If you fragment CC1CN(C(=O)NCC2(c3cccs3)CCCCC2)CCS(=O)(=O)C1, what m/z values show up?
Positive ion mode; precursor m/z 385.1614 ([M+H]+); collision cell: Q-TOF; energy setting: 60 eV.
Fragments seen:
5-30%: 95.0864 110.0608 122.0279. above 30% of base peak: 81.0013 97.0114 110.9908 135.0482 164.0748.
